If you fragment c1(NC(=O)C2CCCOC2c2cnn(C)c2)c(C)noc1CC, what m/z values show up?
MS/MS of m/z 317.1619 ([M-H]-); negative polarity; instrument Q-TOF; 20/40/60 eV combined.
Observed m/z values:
**intense** 125.072 / 152.059 / 220.110 / 317.163
**moderate** 96.033 / 124.027 / 276.133
**faint** 95.024 / 174.066 / 205.085 / 273.170
